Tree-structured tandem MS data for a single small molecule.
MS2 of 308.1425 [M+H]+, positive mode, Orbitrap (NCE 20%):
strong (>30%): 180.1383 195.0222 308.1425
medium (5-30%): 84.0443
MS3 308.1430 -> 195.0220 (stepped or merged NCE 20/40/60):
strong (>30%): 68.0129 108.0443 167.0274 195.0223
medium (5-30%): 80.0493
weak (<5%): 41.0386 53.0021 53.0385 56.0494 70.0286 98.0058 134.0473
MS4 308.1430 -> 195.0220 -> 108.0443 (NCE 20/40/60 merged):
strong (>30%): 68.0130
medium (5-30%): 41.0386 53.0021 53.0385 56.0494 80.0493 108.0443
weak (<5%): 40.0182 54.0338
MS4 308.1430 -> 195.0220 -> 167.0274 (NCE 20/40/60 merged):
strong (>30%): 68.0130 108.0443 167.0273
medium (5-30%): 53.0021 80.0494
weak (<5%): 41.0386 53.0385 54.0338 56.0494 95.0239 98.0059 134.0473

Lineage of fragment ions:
C15H22N3O2S+ -(C7H15N)-> C8H7N2O2S+ -(C2HNOS)-> C6H6NO+
C15H22N3O2S+ -(C7H15N)-> C8H7N2O2S+ -(CO)-> C7H7N2OS+
formula	C15H21N3O2S
smiles	O=C(CC1CSc2nccc(=O)n21)NC1CCCCCC1
